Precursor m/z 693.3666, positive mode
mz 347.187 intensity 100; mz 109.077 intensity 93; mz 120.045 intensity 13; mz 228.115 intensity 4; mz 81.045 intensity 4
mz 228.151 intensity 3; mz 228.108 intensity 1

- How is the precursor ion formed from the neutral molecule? [2M+H]+
- Monoisotopic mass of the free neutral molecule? 346.1794
- Deduce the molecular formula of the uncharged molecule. C21H22N4O
- Assign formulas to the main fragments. 347.187 C21H23N4O+, 228.115 C13H14N3O+, 120.045 C7H6NO+, 109.077 C6H9N2+, 81.045 C4H5N2+
- Functional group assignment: amide; aniline nitrogen; benzene ring; imidazole
- Top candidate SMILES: CCn1ccnc1CNc1ccc(C(=O)N2CCc3ccccc32)cc1
- Instrument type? Bruker timsTOF Pro 2
- Energy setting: 20/40/60 eV combined
- Collision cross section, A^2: 272.0
